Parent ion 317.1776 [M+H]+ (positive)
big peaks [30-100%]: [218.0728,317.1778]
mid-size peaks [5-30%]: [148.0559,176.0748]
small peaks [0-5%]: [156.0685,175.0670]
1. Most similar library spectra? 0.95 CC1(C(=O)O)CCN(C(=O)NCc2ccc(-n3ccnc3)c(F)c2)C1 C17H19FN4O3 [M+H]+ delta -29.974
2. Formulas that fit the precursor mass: C17H21FN4O (+1.2 ppm), C16H25FO5 (+5.4 ppm), C14H25FN4OS (-9.4 ppm); 26 CHNOPSFCl formulas within 10 ppm
3. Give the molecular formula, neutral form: C17H21FN4O
4. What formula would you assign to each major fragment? 218.0728 C11H9FN3O+, 176.0748 C10H9FN2+
5. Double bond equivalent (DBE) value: 9
6. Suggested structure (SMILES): CC1(C)CCCN1C(=O)NCc1ccc(-n2ccnc2)c(F)c1
7. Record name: N-{[3-fluoro-4-(1H-imidazol-1-yl)phenyl]methyl}-2,2-dimethylpyrrolidine-1-carboxamide
8. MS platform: Bruker timsTOF Pro 2
9. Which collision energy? 20/40/60 eV combined
10. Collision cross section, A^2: 186.8
